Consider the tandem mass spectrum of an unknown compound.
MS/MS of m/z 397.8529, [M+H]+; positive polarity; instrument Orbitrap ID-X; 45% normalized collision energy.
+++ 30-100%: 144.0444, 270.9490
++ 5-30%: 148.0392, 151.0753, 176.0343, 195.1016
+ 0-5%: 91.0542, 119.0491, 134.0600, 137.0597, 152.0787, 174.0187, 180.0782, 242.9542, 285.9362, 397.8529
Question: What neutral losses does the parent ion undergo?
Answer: I (an iodine radical) to 270.9490
Question: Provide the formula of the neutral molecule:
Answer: C9H5I2NO
Question: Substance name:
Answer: iodoquinol
Question: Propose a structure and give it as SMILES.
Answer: Oc1c(I)cc(I)c2cccnc12
